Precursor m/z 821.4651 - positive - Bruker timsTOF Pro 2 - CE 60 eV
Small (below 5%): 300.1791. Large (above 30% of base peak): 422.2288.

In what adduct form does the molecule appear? [2M+Na]+. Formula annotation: C20H29N7O2. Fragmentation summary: 300.1791 C14H23N5NaO+. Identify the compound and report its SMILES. CCc1cc(C(=O)N2CCCC(n3ncc(N4CCN(C)CC4)cc3=O)C2)[nH]n1. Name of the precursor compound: 2-[1-(3-ethyl-1H-pyrazole-5-carbonyl)piperidin-3-yl]-5-(4-methylpiperazin-1-yl)-2,3-dihydropyridazin-3-one.
